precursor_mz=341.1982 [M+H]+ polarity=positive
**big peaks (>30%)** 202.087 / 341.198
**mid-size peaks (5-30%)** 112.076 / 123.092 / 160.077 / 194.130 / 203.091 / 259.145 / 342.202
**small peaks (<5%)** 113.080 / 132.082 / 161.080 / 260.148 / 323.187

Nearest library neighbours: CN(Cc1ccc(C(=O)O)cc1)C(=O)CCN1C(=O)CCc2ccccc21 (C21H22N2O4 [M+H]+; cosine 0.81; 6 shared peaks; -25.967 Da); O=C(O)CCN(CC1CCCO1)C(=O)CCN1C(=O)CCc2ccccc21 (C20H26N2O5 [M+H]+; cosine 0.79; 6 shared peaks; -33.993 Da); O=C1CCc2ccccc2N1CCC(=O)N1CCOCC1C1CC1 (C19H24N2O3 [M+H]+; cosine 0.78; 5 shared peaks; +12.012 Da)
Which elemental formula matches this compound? C19H24N4O2
Precursor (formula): C19H25N4O2+
Assigned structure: Cc1cnn(CCCNC(=O)CCN2C(=O)CCc3ccccc32)c1
Which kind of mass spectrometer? Bruker timsTOF Pro 2
CE: 20 eV
CCS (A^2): 183.8
